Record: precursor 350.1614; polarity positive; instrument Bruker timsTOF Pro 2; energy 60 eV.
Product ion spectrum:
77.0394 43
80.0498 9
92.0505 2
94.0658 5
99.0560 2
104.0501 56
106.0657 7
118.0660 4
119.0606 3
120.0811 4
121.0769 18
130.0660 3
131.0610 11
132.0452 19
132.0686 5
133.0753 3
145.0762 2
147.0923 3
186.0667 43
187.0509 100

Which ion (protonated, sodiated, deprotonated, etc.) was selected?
[M+H]+
Candidate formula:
C19H19N5O2
Give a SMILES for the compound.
O=C(c1nn(-c2ccccc2)cc1O)N1CCNC(c2cccnc2)C1
